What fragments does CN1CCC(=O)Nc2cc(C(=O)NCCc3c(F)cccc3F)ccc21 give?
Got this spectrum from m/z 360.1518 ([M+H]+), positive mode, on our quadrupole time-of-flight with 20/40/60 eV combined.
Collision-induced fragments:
101.0390 24
106.0656 7
107.0732 12
119.0607 10
120.0682 8
121.0453 19
133.0765 12
135.0922 45
141.0515 43
177.1028 17
203.0821 43
360.1530 100
Collision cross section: 186.2
